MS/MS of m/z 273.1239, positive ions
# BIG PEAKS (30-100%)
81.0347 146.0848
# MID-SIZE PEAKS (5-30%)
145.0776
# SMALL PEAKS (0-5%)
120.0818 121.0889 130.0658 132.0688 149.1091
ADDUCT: [M+H]+
CANDIDATE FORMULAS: C9H22Cl2N4O (-1.6 ppm), C15H16N2O3 (+2.0 ppm), C12H23ClF2S (-4.0 ppm), C15H19ClF2 (+8.4 ppm), C10H22F2N2S2 (-9.6 ppm); 27 CHNOPSFCl formulas within 10 ppm
FORMULA: C15H16N2O3
FRAGMENTS: 146.0848 C9H10N2+, 145.0776 C9H9N2+, 132.0688 C8H8N2+, 121.0889 C8H11N+, 81.0347 C5H5O+
GROUPS: aniline nitrogen; carbamate; benzene ring; furan
NAME: 3-(5-{[(furan-2-yl)methyl]amino}-2-methylphenyl)-1,3-oxazolidin-2-one
SMILES: Cc1ccc(NCc2ccco2)cc1N1CCOC1=O
INSTRUMENT: Bruker timsTOF Pro 2
COLLISION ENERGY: 40 eV
CCS: 157.1
